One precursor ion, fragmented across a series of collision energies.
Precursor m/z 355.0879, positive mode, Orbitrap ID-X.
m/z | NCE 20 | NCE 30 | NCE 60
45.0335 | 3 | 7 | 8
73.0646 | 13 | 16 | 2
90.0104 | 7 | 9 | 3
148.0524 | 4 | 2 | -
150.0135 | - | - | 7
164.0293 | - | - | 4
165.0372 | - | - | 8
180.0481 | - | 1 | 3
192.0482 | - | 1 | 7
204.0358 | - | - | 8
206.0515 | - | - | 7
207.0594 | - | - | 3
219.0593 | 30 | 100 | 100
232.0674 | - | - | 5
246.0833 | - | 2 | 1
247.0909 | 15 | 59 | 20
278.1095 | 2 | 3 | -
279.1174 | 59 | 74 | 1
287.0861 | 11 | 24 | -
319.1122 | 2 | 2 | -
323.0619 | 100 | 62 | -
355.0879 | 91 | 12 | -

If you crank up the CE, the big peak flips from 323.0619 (C15H16ClN2O2S+) to 219.0593 (C11H11N2OS+).
1. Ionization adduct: [M+H]+
2. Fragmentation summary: 323.0619 C15H16ClN2O2S+; 279.1174 C14H19N2O2S+; 247.0909 C13H15N2OS+; 219.0593 C11H11N2OS+; 73.0646 C4H9O+
3. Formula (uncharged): C16H19ClN2O3S
4. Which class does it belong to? Benzenoids > Phenol ethers > Anisoles
5. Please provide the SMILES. COCCCN(C(=O)CCl)c1nc(-c2ccc(OC)cc2)cs1
